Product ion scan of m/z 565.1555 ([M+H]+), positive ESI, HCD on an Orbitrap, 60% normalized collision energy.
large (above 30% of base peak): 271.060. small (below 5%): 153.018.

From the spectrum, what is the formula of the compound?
C26H28O14
Which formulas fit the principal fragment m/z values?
271.060 C15H11O5+
What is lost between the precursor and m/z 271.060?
C11H18O9
What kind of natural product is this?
Shikimates and Phenylpropanoids; Flavonoids
Structure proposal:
c12c(O)cc(OC3OC(CO)C(O)C(O)C3OC3OCC(O)(CO)C3O)cc1oc(-c1ccc(O)cc1)cc2=O
Putative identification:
apiin
